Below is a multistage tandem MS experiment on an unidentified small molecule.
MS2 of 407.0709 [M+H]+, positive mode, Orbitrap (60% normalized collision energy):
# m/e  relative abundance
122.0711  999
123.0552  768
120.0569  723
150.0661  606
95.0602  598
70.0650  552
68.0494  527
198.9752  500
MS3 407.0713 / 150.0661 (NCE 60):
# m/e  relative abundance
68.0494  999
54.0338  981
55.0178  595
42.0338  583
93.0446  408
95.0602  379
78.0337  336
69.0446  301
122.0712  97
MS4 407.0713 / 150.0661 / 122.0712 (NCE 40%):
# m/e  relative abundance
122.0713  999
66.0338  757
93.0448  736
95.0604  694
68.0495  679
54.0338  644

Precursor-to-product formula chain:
C17H20BrN4O3+, minus C10H12BrNO2 gives C7H8N3O+, minus CO gives C6H8N3+
Formula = C17H19BrN4O3
Smiles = CC(Oc1ccc(Br)cc1)C(=O)Nc1cnn(CC(=O)NC2CC2)c1
